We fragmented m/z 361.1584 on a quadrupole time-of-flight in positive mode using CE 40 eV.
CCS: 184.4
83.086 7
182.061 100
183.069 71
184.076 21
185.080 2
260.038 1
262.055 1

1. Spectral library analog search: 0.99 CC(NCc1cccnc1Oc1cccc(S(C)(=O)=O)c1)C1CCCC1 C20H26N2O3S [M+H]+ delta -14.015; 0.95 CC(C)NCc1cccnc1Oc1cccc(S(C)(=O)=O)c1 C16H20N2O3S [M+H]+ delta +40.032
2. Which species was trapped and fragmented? [M+H]+
3. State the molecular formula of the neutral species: C19H24N2O3S
4. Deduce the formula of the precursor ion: C19H25N2O3S+
5. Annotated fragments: 183.069 C12H9NO+; 182.061 C12H8NO+; 83.086 C6H11+
6. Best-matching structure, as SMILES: c1ccc(Oc2ncccc2CNC(C)C2(C)CC2)cc1S(C)(=O)=O
